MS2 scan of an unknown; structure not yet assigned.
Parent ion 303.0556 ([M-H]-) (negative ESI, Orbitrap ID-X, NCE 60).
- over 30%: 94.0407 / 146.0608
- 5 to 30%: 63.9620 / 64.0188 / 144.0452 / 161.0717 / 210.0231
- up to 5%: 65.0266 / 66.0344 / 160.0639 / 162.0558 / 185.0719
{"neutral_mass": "304.0630", "precursor_ion": "C13H11N4O3S-", "fragments": "146.0608 C9H8NO-; 144.0452 C9H6NO-; 94.0407 C4H4N3-", "formula": "C13H12N4O3S", "rdbe": "10", "groups": "lactam, aniline nitrogen, sulfonamide, benzene ring", "smiles": "O=C1CCc2cc(S(=O)(=O)Nc3cccnn3)ccc2N1"}
